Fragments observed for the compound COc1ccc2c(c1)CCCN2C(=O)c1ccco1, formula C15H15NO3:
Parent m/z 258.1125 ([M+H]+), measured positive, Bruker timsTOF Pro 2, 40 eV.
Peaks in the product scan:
#mz, Abundance, label
95.013, 100, C5H3O2+
119.073, 4, C8H9N+
130.065, 12, C9H8N+
131.073, 14, C9H9N+
132.045, 5, C8H6NO+
134.060, 4, C8H8NO+
141.058, 4, C10H7N+
147.068, 16, C9H9NO+
148.076, 79, C9H10NO+
159.068, 5, C10H9NO+
162.056, 20, C9H8NO2+
162.092, 35, C10H12NO+
163.099, 27, C10H13NO+
169.053, 6, C11H7NO+
184.076, 5, C12H10NO+
202.086, 5, C12H12NO2+
